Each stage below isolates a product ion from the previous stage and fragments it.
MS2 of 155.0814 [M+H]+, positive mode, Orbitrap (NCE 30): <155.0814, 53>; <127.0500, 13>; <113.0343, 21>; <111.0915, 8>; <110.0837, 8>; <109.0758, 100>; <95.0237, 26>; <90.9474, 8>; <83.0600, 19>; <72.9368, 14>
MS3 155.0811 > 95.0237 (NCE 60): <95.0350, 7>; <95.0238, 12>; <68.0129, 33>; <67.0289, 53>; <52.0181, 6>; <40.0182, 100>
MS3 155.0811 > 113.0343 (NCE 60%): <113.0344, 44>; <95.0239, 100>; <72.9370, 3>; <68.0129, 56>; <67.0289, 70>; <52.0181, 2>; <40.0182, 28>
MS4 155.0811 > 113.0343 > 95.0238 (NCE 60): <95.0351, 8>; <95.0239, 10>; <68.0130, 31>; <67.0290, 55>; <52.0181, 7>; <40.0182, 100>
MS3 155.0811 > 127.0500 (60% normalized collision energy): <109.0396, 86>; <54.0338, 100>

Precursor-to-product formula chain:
C7H11N2O2+ -(C3H8O)-> C4H3N2O+
C7H11N2O2+ -(C3H6)-> C4H5N2O2+ -(H2O)-> C4H3N2O+
C7H11N2O2+ -(C2H4)-> C5H7N2O2+
formula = C7H10N2O2
smiles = n1(C(C)C)cnc(C(=O)O)c1
